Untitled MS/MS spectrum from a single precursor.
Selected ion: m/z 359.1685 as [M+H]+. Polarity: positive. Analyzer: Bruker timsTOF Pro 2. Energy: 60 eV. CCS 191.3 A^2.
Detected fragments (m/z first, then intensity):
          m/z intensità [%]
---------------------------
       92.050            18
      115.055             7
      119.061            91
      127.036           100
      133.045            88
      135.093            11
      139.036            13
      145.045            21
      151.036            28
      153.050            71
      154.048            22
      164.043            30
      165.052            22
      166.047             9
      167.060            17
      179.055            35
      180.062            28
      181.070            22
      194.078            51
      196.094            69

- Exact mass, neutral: 358.1605
- Peak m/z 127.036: C7H5F2+
- Formula: C19H20F2N4O
- Rings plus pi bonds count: 11
- Translate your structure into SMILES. CN1CCC(NC(=O)c2ccnc(C3CC3)n2)C1c1ccc(F)c(F)c1
